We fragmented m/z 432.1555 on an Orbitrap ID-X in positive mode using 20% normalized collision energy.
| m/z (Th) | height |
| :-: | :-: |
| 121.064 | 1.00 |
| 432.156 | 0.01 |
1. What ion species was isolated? [M+H]+
2. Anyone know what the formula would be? C24H21N3O5
3. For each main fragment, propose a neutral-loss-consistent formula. 121.064 C8H9O+
4. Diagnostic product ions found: 121.064 = methoxybenzyl
5. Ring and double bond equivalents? 16
6. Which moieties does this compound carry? ester; methoxy; benzene ring; pyridine; pyrimidine
7. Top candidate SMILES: c1cc(Cn2c(=O)n(Cc3ccc(OC)cc3)c(=O)c3ncccc32)ccc1C(=O)OC
